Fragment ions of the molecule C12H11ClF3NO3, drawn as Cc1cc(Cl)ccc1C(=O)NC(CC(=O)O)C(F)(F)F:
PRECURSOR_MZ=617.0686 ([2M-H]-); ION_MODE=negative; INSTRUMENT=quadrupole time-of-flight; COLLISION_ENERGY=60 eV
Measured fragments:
Intense | 168.0225,244.0344
Moderate | 139.0012,150.0115,204.0219,224.0280
Faint | 95.0111,176.0271
